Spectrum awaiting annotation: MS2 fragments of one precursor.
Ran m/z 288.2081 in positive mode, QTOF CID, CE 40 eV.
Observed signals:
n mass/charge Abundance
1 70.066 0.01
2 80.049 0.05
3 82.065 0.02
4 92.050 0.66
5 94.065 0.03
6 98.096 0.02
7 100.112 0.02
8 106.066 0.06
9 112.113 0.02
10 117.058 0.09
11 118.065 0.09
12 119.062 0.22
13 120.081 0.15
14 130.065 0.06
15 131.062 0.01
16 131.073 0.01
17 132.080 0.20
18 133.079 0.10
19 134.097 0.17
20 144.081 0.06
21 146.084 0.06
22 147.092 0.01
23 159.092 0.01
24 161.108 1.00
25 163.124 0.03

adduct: [M+H]+
formula: C17H25N3O
smiles: CC1CCCN(C(=O)CN(Cc2ccccn2)C2CC2)C1
